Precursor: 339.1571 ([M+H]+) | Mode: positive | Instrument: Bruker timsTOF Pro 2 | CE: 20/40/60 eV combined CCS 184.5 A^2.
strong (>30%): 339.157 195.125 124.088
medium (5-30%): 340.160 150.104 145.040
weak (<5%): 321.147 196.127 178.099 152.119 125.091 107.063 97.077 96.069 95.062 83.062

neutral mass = 338.1491
precursor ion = C17H19N6O2+
formula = C17H18N6O2
rdbe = 12
smiles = Cc1cc(N2CCC(NC(=O)c3n[nH]c4ccccc34)C2=O)n(C)n1
